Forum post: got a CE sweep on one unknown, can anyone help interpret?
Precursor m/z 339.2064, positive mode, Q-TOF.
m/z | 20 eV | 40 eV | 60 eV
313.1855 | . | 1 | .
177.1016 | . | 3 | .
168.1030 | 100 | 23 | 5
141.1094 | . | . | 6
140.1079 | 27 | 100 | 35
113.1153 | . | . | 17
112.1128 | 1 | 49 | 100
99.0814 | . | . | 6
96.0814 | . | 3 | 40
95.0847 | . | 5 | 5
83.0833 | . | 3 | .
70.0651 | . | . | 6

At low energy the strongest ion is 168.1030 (C9H14NO2+), but at high energy 112.1128 (C7H14N+) outgrows it.
1. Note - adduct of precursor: [M+H]+
2. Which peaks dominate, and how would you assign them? 168.1030 C9H14NO2+; 140.1079 C8H14NO+; 112.1128 C7H14N+; 96.0814 C6H10N+
3. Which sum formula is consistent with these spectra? C21H26N2O2
4. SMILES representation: O=C(CN1CCCCCCC1=O)NCCc1ccc2ccccc2c1
